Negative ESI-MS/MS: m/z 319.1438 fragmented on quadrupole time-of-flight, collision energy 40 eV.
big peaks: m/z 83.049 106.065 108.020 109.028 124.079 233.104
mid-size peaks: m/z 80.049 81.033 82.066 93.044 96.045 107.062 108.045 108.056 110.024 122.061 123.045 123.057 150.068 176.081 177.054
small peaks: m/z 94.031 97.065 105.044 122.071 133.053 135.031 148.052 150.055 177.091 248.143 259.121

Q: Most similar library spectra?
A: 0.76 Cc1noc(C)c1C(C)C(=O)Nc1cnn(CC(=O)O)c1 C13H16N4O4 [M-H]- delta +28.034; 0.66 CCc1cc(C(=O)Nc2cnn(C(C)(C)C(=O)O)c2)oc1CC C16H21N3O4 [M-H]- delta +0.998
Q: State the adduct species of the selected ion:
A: [M-H]-
Q: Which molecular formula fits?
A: C15H20N4O4
Q: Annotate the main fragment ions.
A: 124.079 C7H10NO-; 108.056 C5H6N3-; 108.020 C4H2N3O-; 106.065 C7H8N-; 80.049 C5H6N-
Q: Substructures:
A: carboxylic acid, amide, pyrazole
Q: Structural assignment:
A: Cc1onc(C)c1C(C)C(=O)Nc1cnn(C(C)(C)C(=O)O)c1
